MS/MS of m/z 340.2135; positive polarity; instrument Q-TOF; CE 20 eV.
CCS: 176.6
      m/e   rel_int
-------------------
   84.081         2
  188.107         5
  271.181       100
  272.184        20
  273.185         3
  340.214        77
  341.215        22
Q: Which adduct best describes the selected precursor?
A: [M+H]+
Q: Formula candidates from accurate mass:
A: C19H25N5O (+0.9 ppm), C17H30N3O2P (-4.0 ppm), C12H30N5O4P (+7.9 ppm); 23 CHNOPSFCl formulas within 10 ppm
Q: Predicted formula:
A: C19H25N5O
Q: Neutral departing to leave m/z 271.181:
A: C2H3N3
Q: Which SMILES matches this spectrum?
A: O=C(c1ccc(CN2CCCC2Cn2cncn2)cc1)N1CCCC1
